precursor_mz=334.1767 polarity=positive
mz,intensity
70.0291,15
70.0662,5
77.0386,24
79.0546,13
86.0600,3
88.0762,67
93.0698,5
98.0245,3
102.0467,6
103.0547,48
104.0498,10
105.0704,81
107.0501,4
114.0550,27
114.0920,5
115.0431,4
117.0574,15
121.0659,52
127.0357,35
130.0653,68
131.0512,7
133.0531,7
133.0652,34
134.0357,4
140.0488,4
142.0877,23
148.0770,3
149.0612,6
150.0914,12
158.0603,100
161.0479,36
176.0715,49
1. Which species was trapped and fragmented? [M+H]+
2. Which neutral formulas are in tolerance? C17H23N3O4 (+1.7 ppm), C15H25F2N3OS (+2.4 ppm), C14H27ClF3NO2 (+3.5 ppm); 32 CHNOPSFCl formulas within 10 ppm
3. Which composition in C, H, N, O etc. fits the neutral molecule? C17H23N3O4
4. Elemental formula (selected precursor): C17H24N3O4+
5. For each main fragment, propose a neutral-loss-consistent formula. 158.0603 C10H8NO+; 130.0653 C9H8N+; 121.0659 C8H9O+; 105.0704 C8H9+; 88.0762 C4H10NO+
6. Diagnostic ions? 77.0386 = phenyl
7. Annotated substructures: amide; phenol; urea; benzene ring; morpholine
8. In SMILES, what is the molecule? O=C(CCNC(=O)N1CCc2ccc(O)cc2C1)N1CCOCC1
9. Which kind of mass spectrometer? Bruker timsTOF Pro 2
10. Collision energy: 60 eV
11. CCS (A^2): 186.4
